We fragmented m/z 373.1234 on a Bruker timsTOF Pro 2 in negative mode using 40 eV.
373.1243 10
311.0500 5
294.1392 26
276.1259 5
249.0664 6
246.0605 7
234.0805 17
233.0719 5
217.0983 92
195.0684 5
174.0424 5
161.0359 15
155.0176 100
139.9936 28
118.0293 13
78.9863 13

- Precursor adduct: [M-H]-
- Which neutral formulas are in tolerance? C19H22N2O4S (+1.7 ppm), C11H18N8O7 (+2.2 ppm), C18H24ClFO5 (+2.8 ppm), C19H25ClF2OS (+6.4 ppm), C18H21F3O5 (-9.2 ppm); 117 CHNOPSFCl formulas within 10 ppm
- Elemental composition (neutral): C19H22N2O4S
- Major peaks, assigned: 294.1392 C18H18N2O2-; 246.0605 C13H12NO2S-; 217.0983 C12H13N2O2-; 161.0359 C8H5N2O2-; 155.0176 C7H7O2S-; 139.9936 C6H4O2S-; 118.0293 C7H4NO-; 78.9863 CH3O2S-
- What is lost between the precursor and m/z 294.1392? CH3O2S
- SMILES: CC(C)CNC(=O)c1ccccc1NC(=O)c1ccc(S(C)(=O)=O)cc1
